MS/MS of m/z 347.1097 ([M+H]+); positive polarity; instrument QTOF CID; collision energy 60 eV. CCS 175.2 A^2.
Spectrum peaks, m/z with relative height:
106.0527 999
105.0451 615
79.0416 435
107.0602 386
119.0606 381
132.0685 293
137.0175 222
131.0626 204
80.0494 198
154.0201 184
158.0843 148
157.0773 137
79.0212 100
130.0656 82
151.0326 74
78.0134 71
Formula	C14H22N2O4S2
Smiles	c1(N=S(C)(C)=O)ccccc1NS(=O)(=O)CC(OC)C1CC1
Name	2-cyclopropyl-N-(2-{[dimethyl(oxo)-lambda6-sulfanylidene]amino}phenyl)-2-methoxyethane-1-sulfonamide
